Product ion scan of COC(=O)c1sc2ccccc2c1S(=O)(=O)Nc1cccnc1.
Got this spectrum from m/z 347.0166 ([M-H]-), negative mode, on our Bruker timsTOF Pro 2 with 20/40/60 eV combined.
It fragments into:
Mass	91.030	92.038	133.012	134.009	147.999	163.022	219.056	222.025	223.034	224.018	240.036	250.022	251.030	283.055	347.017
norm. int.	3	4	29	17	10	3	3	2	30	3	5	4	30	15	100
Ion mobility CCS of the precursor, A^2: 171.8
